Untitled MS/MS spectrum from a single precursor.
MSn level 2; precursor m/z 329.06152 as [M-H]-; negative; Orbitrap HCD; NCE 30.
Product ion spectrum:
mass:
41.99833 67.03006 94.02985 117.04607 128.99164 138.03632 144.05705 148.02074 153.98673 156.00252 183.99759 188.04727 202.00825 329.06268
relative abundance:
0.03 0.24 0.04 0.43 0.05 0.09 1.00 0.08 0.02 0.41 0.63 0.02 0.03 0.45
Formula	C16H12ClFN4O
Smiles	O=C(NCc1ccc(F)c(Cl)c1)c1ccc(-n2cccn2)nc1
